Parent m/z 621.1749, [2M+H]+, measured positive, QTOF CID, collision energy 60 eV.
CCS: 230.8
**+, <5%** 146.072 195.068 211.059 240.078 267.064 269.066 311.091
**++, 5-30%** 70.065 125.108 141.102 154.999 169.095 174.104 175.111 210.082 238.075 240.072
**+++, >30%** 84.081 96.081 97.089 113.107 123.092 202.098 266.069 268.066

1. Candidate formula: C13H15ClN4O3
2. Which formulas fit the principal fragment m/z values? 266.069 C12H13ClN3O2+; 238.075 C11H13ClN3O+; 202.098 C11H12N3O+; 123.092 C7H11N2+; 113.107 C6H13N2+; 97.089 C6H11N+; 96.081 C6H10N+; 84.081 C5H10N+
3. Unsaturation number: 8
4. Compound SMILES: NC1CCCCN(Cc2nc(-c3ccc(Cl)o3)no2)C1=O
5. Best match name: 3-amino-1-{[3-(5-chlorofuran-2-yl)-1,2,4-oxadiazol-5-yl]methyl}azepan-2-one
